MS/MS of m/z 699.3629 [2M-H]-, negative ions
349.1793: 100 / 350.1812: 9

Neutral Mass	350.1855
Formula	C19H22N6O
Fragments	349.1793 C19H21N6O-
Instrument	Bruker timsTOF Pro 2
Collision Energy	20 eV
Ccs	259.4
